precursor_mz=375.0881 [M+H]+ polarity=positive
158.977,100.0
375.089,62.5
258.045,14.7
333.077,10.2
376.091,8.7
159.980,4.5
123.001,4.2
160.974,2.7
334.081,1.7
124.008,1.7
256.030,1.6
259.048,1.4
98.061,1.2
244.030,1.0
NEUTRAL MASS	374.0800
CANDIDATE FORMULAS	C11H16F6O7 (+2.1 ppm), C16H20Cl2N2O4 (+2.2 ppm), C14H25Cl2FN2S2 (-3.2 ppm), C14H21F3O4S2 (-6.7 ppm), C12H22Cl2FN4O2P (-8.9 ppm); 159 CHNOPSFCl formulas within 10 ppm
FORMULA	C16H20Cl2N2O4
GROUPS	carboxylic acid; amide; tertiary amine; benzene ring; morpholine; aryl chloride
SMILES	CC(=O)N(CC(=O)O)CC1CN(Cc2ccc(Cl)cc2Cl)CCO1
INSTRUMENT	Bruker timsTOF Pro 2
COLLISION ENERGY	20/40/60 eV combined
CCS	181.1
